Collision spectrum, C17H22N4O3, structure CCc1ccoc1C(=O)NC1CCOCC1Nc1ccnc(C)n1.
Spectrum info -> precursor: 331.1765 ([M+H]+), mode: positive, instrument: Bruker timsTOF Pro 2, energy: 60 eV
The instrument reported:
|m/z|intensidade|
|:-:|:-:|
|123.045|1000|
|110.072|654|
|122.072|263|
|95.061|259|
|136.088|254|
|93.045|182|
|95.050|179|
|109.077|169|
